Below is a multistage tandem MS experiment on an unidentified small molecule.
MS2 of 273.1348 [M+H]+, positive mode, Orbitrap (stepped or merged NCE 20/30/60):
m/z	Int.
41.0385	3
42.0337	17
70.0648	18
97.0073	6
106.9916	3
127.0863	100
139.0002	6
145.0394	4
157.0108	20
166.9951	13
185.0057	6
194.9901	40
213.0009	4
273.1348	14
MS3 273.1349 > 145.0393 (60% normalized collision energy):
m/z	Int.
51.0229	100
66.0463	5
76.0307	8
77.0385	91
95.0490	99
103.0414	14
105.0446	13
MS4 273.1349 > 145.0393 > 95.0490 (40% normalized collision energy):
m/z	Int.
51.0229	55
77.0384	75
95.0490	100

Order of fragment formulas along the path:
C14H17N4O2+ -(C6H12N2O)-> C8H5N2O+
{"formula": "C14H16N4O2", "name": "1,6-dimethyl-4-(3-phenyl-1,2,4-oxadiazol-5-yl)piperazin-2-one", "smiles": "CC1CN(c2nc(-c3ccccc3)no2)CC(=O)N1C"}
